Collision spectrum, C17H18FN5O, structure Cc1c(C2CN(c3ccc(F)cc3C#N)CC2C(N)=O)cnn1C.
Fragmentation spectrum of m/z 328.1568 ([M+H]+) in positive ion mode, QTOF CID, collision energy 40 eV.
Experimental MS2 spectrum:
[84.045 3] (C4H6NO+)
[94.066 5] (C6H8N+)
[97.077 5] (C5H9N2+)
[109.076 100] (C6H9N2+)
[118.066 4]
[121.077 4] (C7H9N2+)
[122.041 5] (C7H5FN+)
[122.060 10]
[133.077 5] (C8H9N2+)
[135.092 30] (C8H11N2+)
[147.035 5] (C8H4FN2+)
[147.092 13] (C9H11N2+)
[148.064 13]
[149.051 37] (C8H6FN2+)
[163.087 67] (C9H11N2O+)
[180.113 8] (C9H14N3O+)
[187.067 12] (C11H8FN2+)
[226.079 5] (C13H9FN3+)
[257.120 50] (C14H14FN4+)
[283.135 6] (C16H16FN4+)
Collision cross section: 253.6
